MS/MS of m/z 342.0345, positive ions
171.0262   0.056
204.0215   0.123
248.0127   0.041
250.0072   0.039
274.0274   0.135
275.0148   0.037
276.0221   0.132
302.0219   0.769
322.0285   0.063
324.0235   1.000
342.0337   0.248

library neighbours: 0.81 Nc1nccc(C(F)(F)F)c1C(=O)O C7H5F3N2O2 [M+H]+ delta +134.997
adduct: [M+H]+
formula: C15H10ClF2NO4
precursor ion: C15H11ClF2NO4+
fragments: 324.0235 C15H9ClF2NO3+, 322.0285 C15H10ClFNO4+, 302.0219 C15H9ClNO4+
neutral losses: H2O (water) to 324.0235, FH (hydrogen fluoride) to 322.0285
smiles: O=C(Nc1ccc(Cl)c(C(=O)O)c1)c1cccc(OC(F)F)c1
name: 2-chloro-5-[3-(difluoromethoxy)benzamido]benzoic acid
instrument: Bruker timsTOF Pro 2
collision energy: 20 eV
ccs: 179.2
